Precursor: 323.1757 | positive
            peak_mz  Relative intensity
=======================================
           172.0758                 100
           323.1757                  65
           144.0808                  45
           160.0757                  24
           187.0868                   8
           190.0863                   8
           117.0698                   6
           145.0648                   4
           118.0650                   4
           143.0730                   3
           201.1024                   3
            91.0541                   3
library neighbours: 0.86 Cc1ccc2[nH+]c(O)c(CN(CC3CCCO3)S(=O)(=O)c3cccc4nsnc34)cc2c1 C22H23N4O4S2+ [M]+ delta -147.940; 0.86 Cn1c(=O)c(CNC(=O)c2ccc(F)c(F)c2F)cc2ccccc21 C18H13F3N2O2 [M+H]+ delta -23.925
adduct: [M+H]+
neutral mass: 322.1681
formula: C20H22N2O2
precursor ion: C20H23N2O2+
fragments: 187.0868 C11H11N2O+, 172.0758 C11H10NO+, 160.0757 C10H10NO+, 144.0808 C10H10N+, 117.0698 C9H9+
smiles: Cc1ccc2[nH]c(CNCCCOc3ccccc3)cc(=O)c2c1
instrument: Orbitrap ID-X
collision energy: NCE 20/45/60 merged
